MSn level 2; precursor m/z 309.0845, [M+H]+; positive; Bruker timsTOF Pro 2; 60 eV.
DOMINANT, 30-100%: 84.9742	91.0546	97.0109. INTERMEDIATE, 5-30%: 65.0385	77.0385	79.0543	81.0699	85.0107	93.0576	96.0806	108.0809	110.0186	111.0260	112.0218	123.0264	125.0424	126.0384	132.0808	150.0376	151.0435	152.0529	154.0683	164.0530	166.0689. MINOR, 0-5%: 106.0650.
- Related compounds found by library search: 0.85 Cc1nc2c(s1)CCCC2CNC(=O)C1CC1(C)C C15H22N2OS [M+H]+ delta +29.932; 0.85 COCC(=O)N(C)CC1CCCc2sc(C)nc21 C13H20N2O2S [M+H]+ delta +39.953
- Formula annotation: C13H16N4OS2
- What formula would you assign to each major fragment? 166.0689 C9H12NS+; 150.0376 C8H8NS+; 126.0384 C6H8NS+; 125.0424 C7H9S+; 123.0264 C7H7S+; 97.0109 C5H5S+; 81.0699 C6H9+; 79.0543 C6H7+
- Assigned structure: C(C1CCCc2sc(C)nc21)N(C)C(=O)c1csnn1
- Library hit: N-methyl-N-[(2-methyl-4,5,6,7-tetrahydro-1,3-benzothiazol-4-yl)methyl]-1,2,3-thiadiazole-4-carboxamide
